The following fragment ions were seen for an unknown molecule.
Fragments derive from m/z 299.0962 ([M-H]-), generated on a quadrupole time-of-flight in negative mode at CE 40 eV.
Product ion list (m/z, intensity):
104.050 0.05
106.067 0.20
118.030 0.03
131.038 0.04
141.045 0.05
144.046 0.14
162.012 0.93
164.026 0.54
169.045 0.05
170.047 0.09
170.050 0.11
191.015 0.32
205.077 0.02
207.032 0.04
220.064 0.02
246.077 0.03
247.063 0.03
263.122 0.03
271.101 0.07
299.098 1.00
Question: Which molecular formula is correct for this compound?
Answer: C17H17ClN2O
Question: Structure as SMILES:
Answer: C#CC1CCCN(C(=O)Cc2c[nH]c3cccc(Cl)c23)C1
